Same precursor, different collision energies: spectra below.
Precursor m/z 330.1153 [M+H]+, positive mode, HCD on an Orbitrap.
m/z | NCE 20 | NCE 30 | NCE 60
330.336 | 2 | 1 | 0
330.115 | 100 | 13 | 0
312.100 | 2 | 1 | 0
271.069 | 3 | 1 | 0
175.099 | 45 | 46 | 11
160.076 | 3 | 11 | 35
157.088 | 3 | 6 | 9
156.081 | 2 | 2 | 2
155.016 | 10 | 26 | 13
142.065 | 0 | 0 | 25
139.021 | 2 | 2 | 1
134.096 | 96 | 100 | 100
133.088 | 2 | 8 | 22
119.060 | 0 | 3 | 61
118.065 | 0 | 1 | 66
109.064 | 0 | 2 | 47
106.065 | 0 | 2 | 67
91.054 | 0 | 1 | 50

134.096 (C9H12N+) becomes the base peak at high energy, while 330.115 (C18H20NO3S+) holds that role at low energy.
Question: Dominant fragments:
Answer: 175.099 C11H13NO+; 160.076 C10H10NO+; 155.016 C7H7O2S+; 142.065 C10H8N+; 134.096 C9H12N+; 133.088 C9H11N+; 118.065 C8H8N+; 106.065 C7H8N+
Question: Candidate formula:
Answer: C18H19NO3S
Question: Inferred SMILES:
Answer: Cc1ccc(S(=O)(=O)CC(=O)N2c3ccccc3CC2C)cc1
